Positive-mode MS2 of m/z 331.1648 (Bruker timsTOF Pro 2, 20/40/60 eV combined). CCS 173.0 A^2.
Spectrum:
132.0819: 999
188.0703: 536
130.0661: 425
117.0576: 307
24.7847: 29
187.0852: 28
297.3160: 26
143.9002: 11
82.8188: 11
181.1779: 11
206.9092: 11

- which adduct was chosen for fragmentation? [M+H]+
- What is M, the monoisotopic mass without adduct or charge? 330.1580
- Ion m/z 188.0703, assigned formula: C11H10NO2+
- What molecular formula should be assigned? C18H22N2O4
- Any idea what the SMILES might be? O=C(CN1C(=O)CCc2ccccc21)NC1CCC(C(=O)O)CC1
